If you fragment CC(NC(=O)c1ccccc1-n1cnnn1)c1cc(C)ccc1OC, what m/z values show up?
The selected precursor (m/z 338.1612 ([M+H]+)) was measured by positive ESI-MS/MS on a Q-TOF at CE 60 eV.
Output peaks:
77.0386;40[C6H5+] 79.0540;111[C6H7+] 91.0551;999[C7H7+] 93.0715;82[C7H9+] 103.0539;57[C8H7+] 104.0613;201[C8H8+] 105.0688;187[C8H9+] 115.0547;226[C9H7+] 117.0696;384[C9H9+] 119.0494;64[C8H7O+] 119.0597;43 119.0857;229[C9H11+] 133.0661;25[C9H9O+] 134.0722;84
